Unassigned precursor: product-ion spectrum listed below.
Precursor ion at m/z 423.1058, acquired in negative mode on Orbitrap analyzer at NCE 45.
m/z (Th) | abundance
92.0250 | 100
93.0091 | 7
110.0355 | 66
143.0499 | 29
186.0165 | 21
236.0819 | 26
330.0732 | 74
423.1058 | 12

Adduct [M-H]- -> M = 423.1058 + 1.0073 = 424.1131 Da
Got 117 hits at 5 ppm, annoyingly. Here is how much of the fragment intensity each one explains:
C19H16N6O6 -0.1 ppm, 100%
C15H12F4N10O -0.2 ppm, 100%
C22H15F3N4O2 -3.9 ppm, 100%
Candidates C22H15F3N4O2 and C19H16N6O6 share identical fragment coverage; final call C22H15F3N4O2 (-3.9 ppm, RDBE 16).
Annotated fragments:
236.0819 C14H10N3O-, loss of C8H4F3NO
143.0499 C10H7O-, loss of C12H7F3N4O
110.0355 C4H4N3O-, loss of C18H10F3NO
93.0091 C4HN2O-, loss of C18H13F3N2O
92.0250 C4H2N3-, loss of C18H12F3NO2
Fragmentation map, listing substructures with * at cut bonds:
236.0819 *c1cccc2cc(Oc3ccnc(N)n3)ccc12
143.0499 *Oc1ccc2c(*)cccc2c1
110.0355 *Oc1ccnc(N)n1
93.0091 *Oc1ccnc(*)n1
We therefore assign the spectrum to Nc1nccc(Oc2ccc3c(C(=O)Nc4cccc(C(F)(F)F)c4)cccc3c2)n1, a compound of formula C22H15F3N4O2.
